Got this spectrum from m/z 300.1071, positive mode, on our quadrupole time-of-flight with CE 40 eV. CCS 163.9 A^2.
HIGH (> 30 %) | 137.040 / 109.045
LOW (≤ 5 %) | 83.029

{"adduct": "[M+H]+", "candidate_formulas": "C14H18FNO3S (+2.3 ppm), C9H13F4N5O2 (-2.4 ppm), C7H19ClN7O2P (-9.4 ppm); 34 CHNOPSFCl formulas within 10 ppm", "formula": "C14H18FNO3S", "fragments": "137.040 C8H6FO+; 109.045 C7H6F+", "groups": "amide, sulfone, benzene ring, aryl fluoride", "name": "4-(4-fluoro-2-methylbenzoyl)-7-methyl-1lambda6,4-thiazepane-1,1-dione", "smiles": "CC1CCN(C(=O)c2ccc(F)cc2C)CCS1(=O)=O"}
